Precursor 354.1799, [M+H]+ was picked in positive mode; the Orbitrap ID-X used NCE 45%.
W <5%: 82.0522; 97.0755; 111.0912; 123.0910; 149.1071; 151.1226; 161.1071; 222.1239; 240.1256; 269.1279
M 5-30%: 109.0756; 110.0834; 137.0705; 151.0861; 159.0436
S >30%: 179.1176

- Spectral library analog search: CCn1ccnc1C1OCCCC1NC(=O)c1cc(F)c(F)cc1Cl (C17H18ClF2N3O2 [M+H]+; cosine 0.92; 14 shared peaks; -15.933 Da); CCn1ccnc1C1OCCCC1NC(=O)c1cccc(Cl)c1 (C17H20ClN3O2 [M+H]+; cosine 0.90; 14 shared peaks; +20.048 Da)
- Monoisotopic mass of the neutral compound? 353.1739
- Write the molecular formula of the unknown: C20H23N3O3
- Identify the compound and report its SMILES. CCn1ccnc1C1OCCCC1NC(=O)c1oc2ccccc2c1C
